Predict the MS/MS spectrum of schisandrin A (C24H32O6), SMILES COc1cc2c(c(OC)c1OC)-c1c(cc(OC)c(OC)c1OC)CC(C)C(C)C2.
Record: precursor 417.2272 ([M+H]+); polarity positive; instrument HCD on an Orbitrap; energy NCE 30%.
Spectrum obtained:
{"mass_to_charge": [316.131, 417.229, 347.150, 402.205],
 "y": [100, 18, 16, 14],
 "ann": ["C18H20O5+", "C24H33O6+", "C19H23O6+", "C23H30O6+"]}
